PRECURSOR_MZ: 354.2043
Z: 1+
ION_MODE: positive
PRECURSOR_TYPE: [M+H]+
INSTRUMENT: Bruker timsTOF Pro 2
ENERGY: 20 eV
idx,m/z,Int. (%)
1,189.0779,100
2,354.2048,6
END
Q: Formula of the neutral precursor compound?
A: C18H23N7O
Q: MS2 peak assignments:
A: 189.0779 C9H9N4O+
Q: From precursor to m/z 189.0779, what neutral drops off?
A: C9H15N3
Q: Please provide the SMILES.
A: Cc1nn(C)c(-n2cccn2)c1C(=O)N1CCC(c2ccnn2C)CC1
